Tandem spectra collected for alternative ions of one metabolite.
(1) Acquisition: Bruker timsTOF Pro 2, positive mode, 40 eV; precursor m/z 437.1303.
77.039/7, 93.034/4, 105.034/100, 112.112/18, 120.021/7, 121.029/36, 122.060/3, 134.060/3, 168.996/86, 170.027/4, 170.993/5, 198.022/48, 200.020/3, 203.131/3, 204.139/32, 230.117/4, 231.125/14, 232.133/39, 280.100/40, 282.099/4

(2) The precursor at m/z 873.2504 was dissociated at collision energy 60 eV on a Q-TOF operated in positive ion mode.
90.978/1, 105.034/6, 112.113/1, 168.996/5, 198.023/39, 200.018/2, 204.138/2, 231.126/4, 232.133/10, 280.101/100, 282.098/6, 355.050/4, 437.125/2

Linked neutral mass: 436.1230 from 437.1303 as [M+H]+, 436.1216 from 873.2504 as [2M+H]+
1. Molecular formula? C21H25ClN2O4S
2. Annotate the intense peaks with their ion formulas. from the [2M+H]+ precursor, 280.101 C14H18NO3S+; 198.023 C8H8NO3S+; 168.996 C7H5O3S+; 105.034 C7H5O+
3. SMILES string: COc1ccc(Cl)cc1NC(=O)c1cccc(S(=O)(=O)N(C)C2CCCCC2)c1
